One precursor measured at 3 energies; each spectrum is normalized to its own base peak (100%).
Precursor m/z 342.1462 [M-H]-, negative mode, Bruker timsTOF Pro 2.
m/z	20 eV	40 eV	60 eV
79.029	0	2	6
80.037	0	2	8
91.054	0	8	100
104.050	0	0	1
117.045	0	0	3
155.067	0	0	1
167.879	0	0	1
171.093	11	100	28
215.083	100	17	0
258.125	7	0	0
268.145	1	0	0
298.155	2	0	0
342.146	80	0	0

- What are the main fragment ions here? 171.093 C11H11N2-; 91.054 C7H7-
- Composition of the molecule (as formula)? C18H21N3O4
- Give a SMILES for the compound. Cc1c(C(=O)N2CCOC(CC(=O)O)C2)cnn1Cc1ccccc1
